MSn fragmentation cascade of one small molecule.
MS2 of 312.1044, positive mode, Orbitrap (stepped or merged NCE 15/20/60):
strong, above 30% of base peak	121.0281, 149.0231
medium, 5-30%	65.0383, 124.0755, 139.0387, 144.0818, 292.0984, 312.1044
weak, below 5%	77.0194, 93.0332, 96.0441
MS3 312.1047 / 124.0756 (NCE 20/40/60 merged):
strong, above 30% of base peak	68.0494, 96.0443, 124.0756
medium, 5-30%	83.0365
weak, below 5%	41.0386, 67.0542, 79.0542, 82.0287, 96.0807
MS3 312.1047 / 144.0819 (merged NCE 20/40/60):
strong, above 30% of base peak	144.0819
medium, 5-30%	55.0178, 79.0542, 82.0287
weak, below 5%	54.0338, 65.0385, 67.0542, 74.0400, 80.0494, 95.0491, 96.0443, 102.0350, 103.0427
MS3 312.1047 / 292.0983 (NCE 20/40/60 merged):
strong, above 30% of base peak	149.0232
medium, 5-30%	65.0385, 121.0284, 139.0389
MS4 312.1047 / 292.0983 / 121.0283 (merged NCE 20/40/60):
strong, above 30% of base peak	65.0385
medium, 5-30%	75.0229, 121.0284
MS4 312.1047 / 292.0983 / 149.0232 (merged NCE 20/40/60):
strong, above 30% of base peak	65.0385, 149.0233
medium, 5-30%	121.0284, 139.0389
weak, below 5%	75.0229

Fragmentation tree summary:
C15H16F2NO4+, minus C8H6F2O3 gives C7H10NO+
C15H16F2NO4+, minus C8H5FO3 gives C7H11FNO+
C15H16F2NO4+, minus FH gives C15H15FNO4+, minus C8H10FNO2 gives C7H5O2+
C15H16F2NO4+, minus FH gives C15H15FNO4+, minus C7H10FNO gives C8H5O3+
- PRECURSOR_TYPE: [M+H]+
- Which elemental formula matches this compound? C15H15F2NO4
- Output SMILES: C12(CNC(=O)c3cccc(C(=O)O)c3)OCCCC1C2(F)F
